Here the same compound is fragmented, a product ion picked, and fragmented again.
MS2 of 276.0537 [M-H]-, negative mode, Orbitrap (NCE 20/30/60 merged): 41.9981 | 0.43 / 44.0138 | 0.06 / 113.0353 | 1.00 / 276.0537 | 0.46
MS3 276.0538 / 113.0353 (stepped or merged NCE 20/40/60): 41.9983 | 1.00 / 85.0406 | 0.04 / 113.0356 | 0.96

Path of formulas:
C13H11ClN3O2-, minus C9H6ClN gives C4H5N2O2-
Formula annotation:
C13H12ClN3O2
Chemical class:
Organoheterocyclic compounds > Azolidines > Imidazolidines
Q: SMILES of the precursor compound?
CN1C(=O)NC(Cc2c[nH]c3c(Cl)cccc23)C1=O
Compound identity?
Necrostatin 2
